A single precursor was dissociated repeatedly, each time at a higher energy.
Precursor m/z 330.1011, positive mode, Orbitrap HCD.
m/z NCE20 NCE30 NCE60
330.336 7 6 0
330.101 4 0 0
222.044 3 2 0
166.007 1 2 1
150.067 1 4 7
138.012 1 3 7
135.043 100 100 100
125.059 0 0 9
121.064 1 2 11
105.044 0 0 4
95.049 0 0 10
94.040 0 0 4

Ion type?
[M+H]+
What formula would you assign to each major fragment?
135.043 C8H7O2+, 121.064 C8H9O+, 95.049 C6H7O+
Formula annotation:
C15H15N5O2S
Proposed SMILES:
CCn1nnc2c(SCC(=O)c3ccc(OC)cc3)ncnc21
